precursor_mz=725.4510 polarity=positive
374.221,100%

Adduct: [2M+Na]+
Neutral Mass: 351.2311
Formula: C22H29N3O
Rdbe: 10
Instrument: Bruker timsTOF Pro 2
Collision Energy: stepped 20/40/60 eV
Ccs: 273.2
